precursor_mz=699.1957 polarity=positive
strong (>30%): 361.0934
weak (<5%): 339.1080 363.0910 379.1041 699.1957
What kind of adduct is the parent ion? [2M+Na]+
Elemental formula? C16H19ClN2O4
MS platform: Bruker timsTOF Pro 2
Energy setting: 20 eV
Collision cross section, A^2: 243.3
